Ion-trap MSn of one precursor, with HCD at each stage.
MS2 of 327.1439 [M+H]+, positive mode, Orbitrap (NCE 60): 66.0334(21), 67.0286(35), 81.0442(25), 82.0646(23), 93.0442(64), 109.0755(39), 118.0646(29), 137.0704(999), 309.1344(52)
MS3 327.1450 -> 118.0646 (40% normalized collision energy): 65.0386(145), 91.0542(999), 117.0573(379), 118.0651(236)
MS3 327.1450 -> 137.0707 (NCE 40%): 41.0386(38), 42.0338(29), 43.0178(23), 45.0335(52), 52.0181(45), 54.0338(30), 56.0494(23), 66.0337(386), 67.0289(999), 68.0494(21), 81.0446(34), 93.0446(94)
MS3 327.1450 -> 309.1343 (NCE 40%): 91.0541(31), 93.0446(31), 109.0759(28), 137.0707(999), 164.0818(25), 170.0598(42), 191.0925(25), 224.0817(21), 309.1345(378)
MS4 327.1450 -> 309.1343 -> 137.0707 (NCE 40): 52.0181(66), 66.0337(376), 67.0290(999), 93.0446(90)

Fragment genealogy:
C17H19N4O3+ -(C9H11N3O3)-> C8H8N+
C17H19N4O3+ -(H2O)-> C17H17N4O2+
FORMULA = C17H18N4O3
SMILES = CC(=O)c1ccc(NC(=O)c2cc(N3CCOCC3)ncn2)cc1
